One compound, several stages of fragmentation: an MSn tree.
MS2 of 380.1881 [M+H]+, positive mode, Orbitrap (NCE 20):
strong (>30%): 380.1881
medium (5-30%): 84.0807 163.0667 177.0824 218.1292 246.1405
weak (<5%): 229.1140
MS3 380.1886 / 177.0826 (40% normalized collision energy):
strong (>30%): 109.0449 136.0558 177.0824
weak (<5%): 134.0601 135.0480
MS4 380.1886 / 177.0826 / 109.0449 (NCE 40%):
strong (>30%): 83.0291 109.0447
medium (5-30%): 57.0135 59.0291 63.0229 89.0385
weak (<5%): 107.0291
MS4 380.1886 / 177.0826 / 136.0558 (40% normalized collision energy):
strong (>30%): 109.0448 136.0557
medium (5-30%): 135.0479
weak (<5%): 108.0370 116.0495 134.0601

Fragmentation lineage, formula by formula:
C21H23FN5O+, minus C11H13N3O gives C10H10FN2+, minus C2H3N gives C8H7FN+
Elemental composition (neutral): C21H22FN5O. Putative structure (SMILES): O=C(CCc1cncnc1)N1CCCCC1c1ncc(-c2cccc(F)c2)[nH]1.
